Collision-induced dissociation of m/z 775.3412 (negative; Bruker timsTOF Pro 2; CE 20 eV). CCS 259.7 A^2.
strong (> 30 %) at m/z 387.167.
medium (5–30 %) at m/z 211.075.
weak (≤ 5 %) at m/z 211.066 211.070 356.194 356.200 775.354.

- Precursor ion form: [2M-H]-
- Anyone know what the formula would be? C19H24N4O5
- Fragmentation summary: 387.167 C19H23N4O5-
